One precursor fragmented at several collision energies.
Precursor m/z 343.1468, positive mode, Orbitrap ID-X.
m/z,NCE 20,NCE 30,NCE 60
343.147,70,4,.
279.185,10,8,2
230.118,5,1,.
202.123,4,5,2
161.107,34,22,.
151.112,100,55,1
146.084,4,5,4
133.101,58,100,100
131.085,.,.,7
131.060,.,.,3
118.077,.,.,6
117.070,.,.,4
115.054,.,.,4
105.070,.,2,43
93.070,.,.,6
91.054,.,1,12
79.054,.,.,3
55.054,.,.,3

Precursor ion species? [M+H]+. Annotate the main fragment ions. 133.101 C10H13+. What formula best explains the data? C19H22N2O2S. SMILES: Cc1cc2ncn(S(=O)(=O)c3c(C)c(C)cc(C)c3C)c2cc1C. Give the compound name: 5,6-dimethyl-1-[(2,3,5,6-tetramethylphenyl)sulfonyl]-1H-benzimidazole.
